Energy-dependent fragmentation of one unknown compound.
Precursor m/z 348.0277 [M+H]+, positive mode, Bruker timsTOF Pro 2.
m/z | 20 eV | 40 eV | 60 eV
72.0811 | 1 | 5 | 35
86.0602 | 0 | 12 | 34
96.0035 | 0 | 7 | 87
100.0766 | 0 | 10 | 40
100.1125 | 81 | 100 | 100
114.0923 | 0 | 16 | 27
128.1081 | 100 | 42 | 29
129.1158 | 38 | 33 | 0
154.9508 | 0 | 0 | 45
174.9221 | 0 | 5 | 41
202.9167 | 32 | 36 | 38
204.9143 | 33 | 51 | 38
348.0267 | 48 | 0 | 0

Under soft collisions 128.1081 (C7H14NO+) leads; under hard collisions 100.1125 (C6H14N+) leads.
{"fragments": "202.9167 C6H4BrOS+; 174.9221 C5H4BrS+; 154.9508 C6H4Br+; 129.1158 C7H15NO+; 128.1081 C7H14NO+; 114.0923 C6H12NO+; 100.1125 C6H14N+; 100.0766 C5H10NO+", "formula": "C13H18BrNO3S", "smiles": "CCCNC(=O)C(C)(C)S(=O)(=O)c1ccc(Br)cc1"}
